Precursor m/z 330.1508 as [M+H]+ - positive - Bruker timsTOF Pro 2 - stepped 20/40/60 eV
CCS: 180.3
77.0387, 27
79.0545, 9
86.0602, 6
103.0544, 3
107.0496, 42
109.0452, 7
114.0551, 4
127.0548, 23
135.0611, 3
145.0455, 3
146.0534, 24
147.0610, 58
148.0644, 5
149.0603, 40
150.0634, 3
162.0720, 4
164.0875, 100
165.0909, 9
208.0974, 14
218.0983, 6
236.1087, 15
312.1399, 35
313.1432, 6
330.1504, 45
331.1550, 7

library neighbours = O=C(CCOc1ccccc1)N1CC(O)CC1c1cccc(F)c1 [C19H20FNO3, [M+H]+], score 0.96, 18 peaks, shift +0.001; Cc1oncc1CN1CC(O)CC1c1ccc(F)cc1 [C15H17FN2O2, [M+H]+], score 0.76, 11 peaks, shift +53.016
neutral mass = 329.1427
formula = C19H20FNO3
precursor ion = C19H21FNO3+
diagnostic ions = 109.0452 = fluorobenzyl, 77.0387 = phenyl
smiles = O=C(CCOc1ccccc1)N1CC(O)CC1c1ccc(F)cc1
